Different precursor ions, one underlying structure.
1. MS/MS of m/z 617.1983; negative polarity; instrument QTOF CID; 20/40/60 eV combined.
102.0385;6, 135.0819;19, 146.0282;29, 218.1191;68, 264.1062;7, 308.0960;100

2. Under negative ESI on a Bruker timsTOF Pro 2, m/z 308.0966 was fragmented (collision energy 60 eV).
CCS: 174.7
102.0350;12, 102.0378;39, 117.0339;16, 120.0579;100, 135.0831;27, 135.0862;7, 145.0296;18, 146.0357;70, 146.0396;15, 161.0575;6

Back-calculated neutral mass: 309.1028 from 617.1983 as [2M-H]-; 309.1039 from 308.0966 as [M-H]-.
1. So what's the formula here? C15H19NO4S
2. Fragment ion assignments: from the [2M-H]- precursor, 308.0960 C15H18NO4S-, 264.1062 C14H18NO2S-, 218.1191 C13H16NO2-, 146.0282 C5H8NO2S-, 135.0819 C9H11O-
3. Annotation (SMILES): COc1cc(CC(=O)NC2(C(=O)O)CCSC2)ccc1C
